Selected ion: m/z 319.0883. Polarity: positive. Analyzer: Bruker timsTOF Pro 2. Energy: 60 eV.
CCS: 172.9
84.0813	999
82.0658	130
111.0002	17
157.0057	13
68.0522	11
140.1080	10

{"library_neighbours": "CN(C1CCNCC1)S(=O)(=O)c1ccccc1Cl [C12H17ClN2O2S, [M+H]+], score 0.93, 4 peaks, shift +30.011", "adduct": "[M+H]+", "candidate_formulas": "C13H19ClN2O3S (+1.7 ppm), C10H18Cl2F2N4O (-4.9 ppm), C15H20Cl2O3 (+6.5 ppm); 76 CHNOPSFCl formulas within 10 ppm", "formula": "C13H19ClN2O3S", "precursor_ion": "C13H20ClN2O3S+", "fragments": "84.0813 C5H10N+, 82.0658 C5H8N+", "smiles": "COc1ccc(S(=O)(=O)N(C)C2CCNCC2)cc1Cl"}
